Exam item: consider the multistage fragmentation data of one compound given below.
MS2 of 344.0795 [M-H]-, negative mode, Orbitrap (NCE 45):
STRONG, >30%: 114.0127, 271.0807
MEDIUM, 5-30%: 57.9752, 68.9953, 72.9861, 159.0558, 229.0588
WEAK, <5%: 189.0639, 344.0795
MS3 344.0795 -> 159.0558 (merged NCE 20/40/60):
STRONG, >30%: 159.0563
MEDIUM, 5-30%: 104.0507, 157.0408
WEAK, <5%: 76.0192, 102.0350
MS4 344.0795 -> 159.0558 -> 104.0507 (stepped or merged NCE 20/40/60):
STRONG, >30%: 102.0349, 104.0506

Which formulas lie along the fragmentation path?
C13H13F3N5OS- -(C4H6F3N3S)-> C9H7N2O- -(C2HNO)-> C7H6N-
- MolecularFormula: C13H14F3N5OS
- What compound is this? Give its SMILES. Cc1nnc(NC(=O)Cn2nc(C(F)(F)F)c3c2CCCC3)s1
